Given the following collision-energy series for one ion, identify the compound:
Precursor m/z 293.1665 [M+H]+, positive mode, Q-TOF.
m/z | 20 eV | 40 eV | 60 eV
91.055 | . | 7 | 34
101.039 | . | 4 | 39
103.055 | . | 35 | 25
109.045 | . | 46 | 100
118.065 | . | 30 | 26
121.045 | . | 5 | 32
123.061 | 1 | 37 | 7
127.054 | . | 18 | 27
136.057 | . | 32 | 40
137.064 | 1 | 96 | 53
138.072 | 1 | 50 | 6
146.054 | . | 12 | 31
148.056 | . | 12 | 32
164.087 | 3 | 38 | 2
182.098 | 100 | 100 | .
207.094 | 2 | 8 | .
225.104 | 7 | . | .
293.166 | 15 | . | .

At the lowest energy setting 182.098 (C10H13FNO+) is the base peak; at the highest, 109.045 (C7H6F+) is.
Q: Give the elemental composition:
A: C16H21FN2O2
Q: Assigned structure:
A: O=C(NC1CCCC1)N1CCOC(c2ccc(F)cc2)C1
